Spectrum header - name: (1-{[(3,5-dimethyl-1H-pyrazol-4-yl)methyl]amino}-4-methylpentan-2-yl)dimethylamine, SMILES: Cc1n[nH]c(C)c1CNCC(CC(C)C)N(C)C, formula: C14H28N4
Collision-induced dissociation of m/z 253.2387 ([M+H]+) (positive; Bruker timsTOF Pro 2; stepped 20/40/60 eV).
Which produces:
[109.0764, 100] "C6H9N2+";[145.1703, 41] "C8H21N2+";[128.1438, 33] "C8H18N+";[68.0501, 5] "C4H6N+";[83.0862, 3] "C6H11+"
Collision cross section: 160.3
